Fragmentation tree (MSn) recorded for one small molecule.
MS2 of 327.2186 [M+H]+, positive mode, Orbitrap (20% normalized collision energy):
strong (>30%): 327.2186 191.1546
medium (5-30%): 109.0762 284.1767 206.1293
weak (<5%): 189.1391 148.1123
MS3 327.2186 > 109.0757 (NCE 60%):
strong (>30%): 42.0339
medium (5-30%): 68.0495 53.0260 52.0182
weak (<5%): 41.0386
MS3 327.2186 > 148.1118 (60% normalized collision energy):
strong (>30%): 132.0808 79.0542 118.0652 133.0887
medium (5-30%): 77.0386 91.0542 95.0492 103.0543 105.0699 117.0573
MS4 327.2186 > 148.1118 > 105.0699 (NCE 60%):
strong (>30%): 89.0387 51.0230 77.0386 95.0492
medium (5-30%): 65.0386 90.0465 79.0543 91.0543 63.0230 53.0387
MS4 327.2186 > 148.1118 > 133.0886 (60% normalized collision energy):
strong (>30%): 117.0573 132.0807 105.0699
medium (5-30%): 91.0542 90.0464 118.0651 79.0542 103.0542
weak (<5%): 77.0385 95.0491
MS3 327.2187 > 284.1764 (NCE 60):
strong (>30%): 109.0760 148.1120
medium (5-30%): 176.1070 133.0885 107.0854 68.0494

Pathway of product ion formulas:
C19H27N4O+ -(C13H18N2O)-> C6H9N2+
C19H27N4O+ -(C9H13N3O)-> C10H14N+ -(C2H5N)-> C8H9+
C19H27N4O+ -(C9H13N3O)-> C10H14N+ -(CH3)-> C9H11N+
C19H27N4O+ -(C2H5N)-> C17H22N3O+
1. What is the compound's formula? C19H26N4O
2. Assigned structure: Cc1cccc(N2CCN(C(=O)Cc3c(C)n[nH]c3C)CC2)c1C
